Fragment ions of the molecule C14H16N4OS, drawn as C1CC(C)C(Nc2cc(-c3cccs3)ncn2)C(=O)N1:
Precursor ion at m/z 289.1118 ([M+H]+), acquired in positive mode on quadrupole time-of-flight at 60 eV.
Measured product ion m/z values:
      m/e    height
-------------------
   69.045         5
   84.081        37
   85.010         8
   90.034         7
  109.011        13
  110.006       100
  134.006        92
  151.033        63
  162.025         5
  163.033         5
  178.044        63
Collision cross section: 167.9
